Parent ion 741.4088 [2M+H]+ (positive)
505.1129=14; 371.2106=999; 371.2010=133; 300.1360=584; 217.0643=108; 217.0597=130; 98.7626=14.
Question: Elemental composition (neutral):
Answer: C20H26N4O3
Question: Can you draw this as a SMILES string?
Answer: CCn1c(=O)[nH]c2cc(C(=O)N3CCCC(N4CCCC4)C3)ccc2c1=O
Question: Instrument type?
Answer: Bruker timsTOF Pro 2
Question: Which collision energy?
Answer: 60 eV
Question: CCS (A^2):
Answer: 266.3
